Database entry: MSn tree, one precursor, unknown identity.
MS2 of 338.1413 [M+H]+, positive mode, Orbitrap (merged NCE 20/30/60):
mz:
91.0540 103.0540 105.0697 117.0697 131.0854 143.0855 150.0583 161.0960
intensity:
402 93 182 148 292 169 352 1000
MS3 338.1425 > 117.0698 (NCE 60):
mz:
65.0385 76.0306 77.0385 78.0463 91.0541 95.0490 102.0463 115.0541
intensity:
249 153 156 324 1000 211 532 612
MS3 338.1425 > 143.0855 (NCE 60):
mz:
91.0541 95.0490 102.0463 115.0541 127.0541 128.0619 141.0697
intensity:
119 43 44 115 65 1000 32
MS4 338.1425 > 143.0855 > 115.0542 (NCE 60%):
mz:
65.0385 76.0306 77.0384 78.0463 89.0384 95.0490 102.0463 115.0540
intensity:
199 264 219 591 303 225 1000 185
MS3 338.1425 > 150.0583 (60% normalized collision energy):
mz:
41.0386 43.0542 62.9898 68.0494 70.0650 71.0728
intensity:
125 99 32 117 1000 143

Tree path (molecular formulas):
C17H24NO4S+ -(C8H15NO4S)-> C9H9+
C17H24NO4S+ -(C6H13NO4S)-> C11H11+ -(C2H4)-> C9H7+
C17H24NO4S+ -(C12H12O2)-> C5H12NO2S+
Formula: C17H23NO4S
Smiles: CS(=O)(=O)C1CCN(C(=O)C2(c3ccccc3)CCOCC2)C1
